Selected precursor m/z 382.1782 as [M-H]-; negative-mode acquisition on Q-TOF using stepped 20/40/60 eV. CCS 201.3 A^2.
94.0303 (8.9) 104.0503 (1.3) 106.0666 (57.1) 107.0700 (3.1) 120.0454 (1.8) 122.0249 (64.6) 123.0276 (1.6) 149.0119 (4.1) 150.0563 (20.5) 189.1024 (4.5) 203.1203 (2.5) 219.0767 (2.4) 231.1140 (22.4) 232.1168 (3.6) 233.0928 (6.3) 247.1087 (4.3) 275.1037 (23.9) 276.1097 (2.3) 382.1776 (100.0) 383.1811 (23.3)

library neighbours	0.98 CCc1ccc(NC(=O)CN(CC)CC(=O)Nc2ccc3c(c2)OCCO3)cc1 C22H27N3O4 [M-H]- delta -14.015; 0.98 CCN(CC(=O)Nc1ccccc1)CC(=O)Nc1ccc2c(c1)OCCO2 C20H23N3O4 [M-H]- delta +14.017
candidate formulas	C21H25N3O4 (+2.5 ppm), C13H29N5O6S (+4.2 ppm), C19H25N7S (-9.8 ppm); 67 CHNOPSFCl formulas within 10 ppm
formula	C21H25N3O4
fragments	275.1037 C14H15N2O4-, 231.1140 C13H15N2O2-, 150.0563 C8H8NO2-, 122.0249 C6H4NO2-, 106.0666 C7H8N-
rdbe	11
smiles	CCN(CC(=O)Nc1ccc(C)cc1)CC(=O)Nc1ccc2c(c1)OCCO2
